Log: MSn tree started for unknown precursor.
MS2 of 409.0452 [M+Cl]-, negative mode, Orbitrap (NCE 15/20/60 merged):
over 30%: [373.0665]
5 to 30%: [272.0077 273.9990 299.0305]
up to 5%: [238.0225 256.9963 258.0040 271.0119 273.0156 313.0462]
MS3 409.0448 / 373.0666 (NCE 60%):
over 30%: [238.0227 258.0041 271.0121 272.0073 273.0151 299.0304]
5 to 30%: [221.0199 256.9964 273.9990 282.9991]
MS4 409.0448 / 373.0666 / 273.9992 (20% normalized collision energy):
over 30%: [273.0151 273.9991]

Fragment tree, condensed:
C15H14Cl2F3N4O2-, minus ClH gives C15H13ClF3N4O2-
Question: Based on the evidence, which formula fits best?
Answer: C15H14ClF3N4O2
Question: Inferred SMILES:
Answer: Cc1[nH]c2c(N3CCOC(CO)C3)c(C#N)c(C(F)(F)F)nc2c1Cl
